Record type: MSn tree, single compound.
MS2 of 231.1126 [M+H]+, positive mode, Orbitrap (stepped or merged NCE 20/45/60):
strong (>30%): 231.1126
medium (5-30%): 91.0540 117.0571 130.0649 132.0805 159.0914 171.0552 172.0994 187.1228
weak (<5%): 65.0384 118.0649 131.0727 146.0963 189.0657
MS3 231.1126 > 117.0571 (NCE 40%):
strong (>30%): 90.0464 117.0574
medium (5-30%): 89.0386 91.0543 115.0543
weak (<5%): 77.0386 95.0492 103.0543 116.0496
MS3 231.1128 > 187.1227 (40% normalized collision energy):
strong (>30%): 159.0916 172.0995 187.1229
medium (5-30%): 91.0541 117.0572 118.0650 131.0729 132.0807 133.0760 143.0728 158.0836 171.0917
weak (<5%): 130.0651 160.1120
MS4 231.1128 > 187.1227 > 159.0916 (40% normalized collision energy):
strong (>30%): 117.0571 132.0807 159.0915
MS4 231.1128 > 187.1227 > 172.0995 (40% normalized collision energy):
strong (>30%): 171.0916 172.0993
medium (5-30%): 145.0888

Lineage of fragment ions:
C13H15N2O2+ -(CO2)-> C12H15N2+ -(C2H4)-> C10H11N2+
C13H15N2O2+ -(CO2)-> C12H15N2+ -(CH3)-> C11H12N2+
Identify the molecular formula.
C13H14N2O2
Proposed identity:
5-ethyl-1-(2-methylphenyl)-1H-pyrazole-4-carboxylic acid
Top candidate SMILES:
CCc1c(C(=O)O)cnn1-c1ccccc1C
